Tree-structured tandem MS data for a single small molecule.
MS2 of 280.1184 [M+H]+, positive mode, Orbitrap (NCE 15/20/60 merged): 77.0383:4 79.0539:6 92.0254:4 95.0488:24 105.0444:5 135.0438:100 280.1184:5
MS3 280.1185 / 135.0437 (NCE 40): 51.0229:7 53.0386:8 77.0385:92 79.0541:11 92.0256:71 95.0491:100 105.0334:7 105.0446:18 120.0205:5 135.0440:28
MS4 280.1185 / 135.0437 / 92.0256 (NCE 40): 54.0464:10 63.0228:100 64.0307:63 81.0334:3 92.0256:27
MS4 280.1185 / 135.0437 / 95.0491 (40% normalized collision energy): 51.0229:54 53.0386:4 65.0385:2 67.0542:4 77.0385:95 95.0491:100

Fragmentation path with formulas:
C14H18NO5+, minus C6H11NO3 gives C8H7O2+, minus C2H3O gives C6H4O+
C14H18NO5+, minus C6H11NO3 gives C8H7O2+, minus C2O gives C6H7O+
FORMULA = C14H17NO5
SMILES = COc1ccccc1C(=O)N1CCOCC1CC(=O)O
